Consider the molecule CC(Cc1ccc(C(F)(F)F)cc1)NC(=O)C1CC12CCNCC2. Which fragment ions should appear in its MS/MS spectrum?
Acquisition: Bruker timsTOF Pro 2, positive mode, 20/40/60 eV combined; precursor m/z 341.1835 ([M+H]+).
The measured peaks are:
x = np.array([341.184, 312.157, 204.100, 187.074, 159.043, 138.092, 120.082, 110.097, 109.066, 109.046, 94.066, 93.070, 91.055, 83.086, 81.070, 79.055, 77.039])
abundance = np.array([100, 15, 3, 7, 45, 19, 3, 7, 20, 3, 3, 3, 3, 3, 17, 8, 3])
Collision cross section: 173.4
